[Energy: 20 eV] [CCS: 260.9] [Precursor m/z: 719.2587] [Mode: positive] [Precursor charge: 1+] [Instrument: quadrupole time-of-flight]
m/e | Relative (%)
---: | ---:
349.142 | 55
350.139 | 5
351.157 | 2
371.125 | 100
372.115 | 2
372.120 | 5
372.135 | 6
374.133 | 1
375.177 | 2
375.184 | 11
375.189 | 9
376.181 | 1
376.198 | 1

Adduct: [2M+Na]+
Neutral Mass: 348.1335
Formula: C18H16N6O2
